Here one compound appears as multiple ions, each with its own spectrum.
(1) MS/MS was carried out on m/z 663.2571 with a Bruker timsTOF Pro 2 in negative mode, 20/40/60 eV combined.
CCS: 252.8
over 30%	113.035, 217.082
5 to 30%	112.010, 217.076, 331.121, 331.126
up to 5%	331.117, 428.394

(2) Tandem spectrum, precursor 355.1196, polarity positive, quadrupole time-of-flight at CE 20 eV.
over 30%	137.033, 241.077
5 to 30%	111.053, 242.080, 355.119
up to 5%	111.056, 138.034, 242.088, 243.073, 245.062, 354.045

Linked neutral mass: 332.1322 from 663.2571 as [2M-H]-, 332.1304 from 355.1196 as [M+Na]+
{"formula": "C16H20N4O2S", "fragments": "from the [M+Na]+ precursor, 241.077 C12H14N2NaS+, 137.033 C4H6N2NaO2+, 111.053 C3H8N2NaO+", "smiles": "CNC(=O)CNC(=O)Nc1nc(C)c(Cc2cccc(C)c2)s1"}
